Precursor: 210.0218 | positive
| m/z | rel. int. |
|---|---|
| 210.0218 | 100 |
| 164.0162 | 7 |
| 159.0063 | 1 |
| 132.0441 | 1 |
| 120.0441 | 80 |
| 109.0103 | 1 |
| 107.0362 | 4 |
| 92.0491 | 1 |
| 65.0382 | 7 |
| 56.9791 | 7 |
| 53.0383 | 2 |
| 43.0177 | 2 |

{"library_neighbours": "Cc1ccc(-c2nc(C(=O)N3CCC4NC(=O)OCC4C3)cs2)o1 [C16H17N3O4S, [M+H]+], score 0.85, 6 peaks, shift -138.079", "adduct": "[M+H]+", "formula": "C9H7NO3S", "neutral_losses": "CH2O2 (formic acid (or H2O + CO)) to 164.0162", "groups": "carboxylic acid, furan, thiazole", "smiles": "Cc1ccc(-c2nc(C(=O)O)cs2)o1", "instrument": "Orbitrap ID-X", "collision_energy": "stepped or merged NCE 20/45/60"}
